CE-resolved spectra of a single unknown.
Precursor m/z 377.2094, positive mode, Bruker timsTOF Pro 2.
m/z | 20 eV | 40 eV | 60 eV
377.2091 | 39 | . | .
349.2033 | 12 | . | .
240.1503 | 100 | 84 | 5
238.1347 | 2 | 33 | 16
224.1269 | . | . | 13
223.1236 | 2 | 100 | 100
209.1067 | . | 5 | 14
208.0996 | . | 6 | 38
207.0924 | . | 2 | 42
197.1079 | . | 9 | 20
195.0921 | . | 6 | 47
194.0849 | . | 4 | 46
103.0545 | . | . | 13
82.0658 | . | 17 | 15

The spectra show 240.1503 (C15H18N3+) as the strongest signal at low energy, with 223.1236 (C15H15N2+) taking its place at high energy.
1. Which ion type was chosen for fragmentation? [M+H]+
2. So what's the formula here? C21H24N6O
3. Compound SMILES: O=C(CCCc1c[nH]nn1)N1CCC(c2nccc(-c3ccccc3)n2)CC1
